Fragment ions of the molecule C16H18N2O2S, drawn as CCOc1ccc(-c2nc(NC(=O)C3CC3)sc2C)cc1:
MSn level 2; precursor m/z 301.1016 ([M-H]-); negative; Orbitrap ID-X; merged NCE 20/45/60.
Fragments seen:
tall (over 30%): 109.0402, 301.1014 | medium (5 to 30%): 203.0267, 272.0618
